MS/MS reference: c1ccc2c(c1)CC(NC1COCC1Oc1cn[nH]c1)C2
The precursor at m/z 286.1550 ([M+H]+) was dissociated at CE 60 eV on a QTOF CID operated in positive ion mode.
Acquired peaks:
strong (>30%): 117.070 [C9H9+] 115.054 [C9H7+] 91.055 [C7H7+]
weak (<5%): 132.081 [C9H10N+]
Ion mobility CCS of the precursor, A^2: 167.2
